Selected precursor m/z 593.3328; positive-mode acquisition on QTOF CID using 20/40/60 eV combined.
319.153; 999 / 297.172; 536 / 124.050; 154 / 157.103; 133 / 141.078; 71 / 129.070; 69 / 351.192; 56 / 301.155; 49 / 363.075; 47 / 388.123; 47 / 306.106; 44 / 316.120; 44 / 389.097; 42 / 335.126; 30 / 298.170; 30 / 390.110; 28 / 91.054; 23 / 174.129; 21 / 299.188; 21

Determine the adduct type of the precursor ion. [2M+H]+. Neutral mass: 296.1637. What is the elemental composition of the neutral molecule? C17H20N4O. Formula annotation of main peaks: 297.172 C17H21N4O+, 157.103 C12H13+, 141.078 C5H9N4O+, 129.070 C10H9+, 124.050 C5H6N3O+. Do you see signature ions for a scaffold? 91.054 = benzyl/tropylium. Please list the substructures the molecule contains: urea; benzene ring; pyrazole. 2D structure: Cn1cc(NC(=O)N2CC3(CCC3)C2c2ccccc2)cn1.
